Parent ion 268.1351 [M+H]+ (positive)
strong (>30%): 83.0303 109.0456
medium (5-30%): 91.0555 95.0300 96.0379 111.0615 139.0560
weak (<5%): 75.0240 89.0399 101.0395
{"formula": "C14H18FNO3", "fragments": "139.0560 C8H8FO+, 111.0615 C7H8F+, 109.0456 C7H6F+, 96.0379 C6H5F+, 95.0300 C6H4F+, 83.0303 C5H4F+", "diagnostic_ions": "109.0456 = fluorobenzyl", "rdbe": "6", "smiles": "Cc1ccc(F)c(OCC(=O)NCC2CCCO2)c1", "instrument": "Bruker timsTOF Pro 2", "collision_energy": "60 eV", "ccs": "161.6"}
